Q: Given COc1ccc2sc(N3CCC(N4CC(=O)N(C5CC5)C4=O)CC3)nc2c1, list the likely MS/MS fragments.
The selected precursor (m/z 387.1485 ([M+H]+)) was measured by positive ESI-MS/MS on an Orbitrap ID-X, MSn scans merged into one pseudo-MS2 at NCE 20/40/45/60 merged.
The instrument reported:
m/z 387.148(100%)|193.043(79%)|247.090(32%)|219.059(16%)|150.024(12%)|178.019(9%)|166.032(9%)|123.014(7%)|151.008(5%)|110.006(5%)|68.049(5%)|179.082(4%)|207.113(2%)|43.015(2%)|122.006(2%)|232.067(2%).
